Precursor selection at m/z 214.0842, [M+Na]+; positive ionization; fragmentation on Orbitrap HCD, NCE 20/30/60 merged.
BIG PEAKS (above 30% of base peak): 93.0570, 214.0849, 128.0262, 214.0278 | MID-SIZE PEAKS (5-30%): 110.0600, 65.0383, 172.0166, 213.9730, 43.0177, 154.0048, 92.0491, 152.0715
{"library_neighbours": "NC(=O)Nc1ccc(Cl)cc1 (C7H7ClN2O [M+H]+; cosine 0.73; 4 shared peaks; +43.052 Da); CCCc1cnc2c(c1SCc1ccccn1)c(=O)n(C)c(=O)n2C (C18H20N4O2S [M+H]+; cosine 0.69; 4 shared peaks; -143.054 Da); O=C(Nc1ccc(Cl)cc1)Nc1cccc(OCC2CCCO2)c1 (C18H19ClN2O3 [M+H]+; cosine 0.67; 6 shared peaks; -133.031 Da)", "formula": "C11H13NO2", "smiles": "O=C(O)c1ccccc1N1CCCC1"}
